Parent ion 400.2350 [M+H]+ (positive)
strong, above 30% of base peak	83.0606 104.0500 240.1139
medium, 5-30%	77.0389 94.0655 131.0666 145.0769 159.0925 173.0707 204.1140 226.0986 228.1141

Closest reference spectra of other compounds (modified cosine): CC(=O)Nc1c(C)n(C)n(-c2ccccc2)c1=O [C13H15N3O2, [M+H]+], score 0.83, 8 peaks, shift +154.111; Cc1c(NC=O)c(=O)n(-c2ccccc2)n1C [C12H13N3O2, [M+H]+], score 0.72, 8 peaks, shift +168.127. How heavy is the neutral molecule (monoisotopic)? 399.2270. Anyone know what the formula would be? C21H29N5O3. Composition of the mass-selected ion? C21H30N5O3+. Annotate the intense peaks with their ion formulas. 240.1139 C14H14N3O+; 228.1141 C13H14N3O+; 226.0986 C13H12N3O+; 204.1140 C11H14N3O+; 159.0925 C10H11N2+; 94.0655 C6H8N+; 83.0606 C4H7N2+; 77.0389 C6H5+. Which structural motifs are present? amide; urea; benzene ring; pyrazole. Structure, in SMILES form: c1cccc(-n2c(=O)c(NC(=O)CCNC(=O)NC3CCCCC3)c(C)n2C)c1. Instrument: Bruker timsTOF Pro 2. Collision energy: 60 eV. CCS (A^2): 203.4.
